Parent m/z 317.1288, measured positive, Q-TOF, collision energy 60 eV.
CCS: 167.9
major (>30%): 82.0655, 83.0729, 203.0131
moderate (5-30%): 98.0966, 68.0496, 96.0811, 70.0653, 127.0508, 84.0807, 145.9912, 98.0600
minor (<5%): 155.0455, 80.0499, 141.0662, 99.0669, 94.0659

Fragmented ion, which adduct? [M+H]+
Composition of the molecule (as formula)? C12H20N4O4S
Structure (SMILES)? O=S(=O)(c1cn(C)c(=O)n(C)c1=O)N1CCCC1CNC
